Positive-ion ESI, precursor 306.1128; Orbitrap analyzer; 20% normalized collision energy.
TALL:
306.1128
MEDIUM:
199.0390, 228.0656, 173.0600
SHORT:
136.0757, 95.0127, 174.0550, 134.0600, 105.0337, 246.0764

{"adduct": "[M+H]+", "formula": "C19H15NO3", "groups": "amide, ketone, benzene ring, furan", "smiles": "Cc1cccc(NC(=O)c2ccc(C(=O)c3ccccc3)o2)c1"}
